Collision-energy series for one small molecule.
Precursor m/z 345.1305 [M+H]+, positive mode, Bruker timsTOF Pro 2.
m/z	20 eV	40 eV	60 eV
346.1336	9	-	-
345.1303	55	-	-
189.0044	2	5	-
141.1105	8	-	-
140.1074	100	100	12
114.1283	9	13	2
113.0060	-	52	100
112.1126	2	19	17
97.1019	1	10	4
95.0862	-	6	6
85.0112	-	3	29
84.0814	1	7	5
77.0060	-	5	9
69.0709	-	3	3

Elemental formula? C15H24N2O3S2. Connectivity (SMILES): c1(S(=O)(=O)CC)ccc(CNC(=O)N2CCCCCC2C)s1.
